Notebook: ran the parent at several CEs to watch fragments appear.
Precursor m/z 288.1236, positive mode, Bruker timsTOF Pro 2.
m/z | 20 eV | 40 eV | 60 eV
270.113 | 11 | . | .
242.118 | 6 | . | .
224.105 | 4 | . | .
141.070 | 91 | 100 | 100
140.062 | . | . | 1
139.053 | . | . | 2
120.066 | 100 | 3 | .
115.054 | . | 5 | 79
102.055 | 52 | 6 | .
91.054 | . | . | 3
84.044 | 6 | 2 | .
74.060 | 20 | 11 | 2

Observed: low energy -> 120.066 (C4H10NO3+) base peak; high energy -> 141.070 (C11H9+) base peak.
Ion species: [M+H]+
Fragment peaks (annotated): 270.113 C16H16NO3+, 141.070 C11H9+, 120.066 C4H10NO3+, 102.055 C4H8NO2+, 74.060 C3H8NO+
What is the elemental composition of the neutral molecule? C16H17NO4
Propose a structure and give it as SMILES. CC(O)C(NC(=O)Cc1cccc2ccccc12)C(=O)O
